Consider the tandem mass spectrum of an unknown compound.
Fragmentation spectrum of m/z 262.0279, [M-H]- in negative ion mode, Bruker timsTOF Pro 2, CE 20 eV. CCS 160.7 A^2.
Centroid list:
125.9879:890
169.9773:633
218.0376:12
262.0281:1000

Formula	C13H10ClNO3
Smiles	O=C(OCc1ccccn1)c1ccc(O)c(Cl)c1
Name	(pyridin-2-yl)methyl 3-chloro-4-hydroxybenzoate
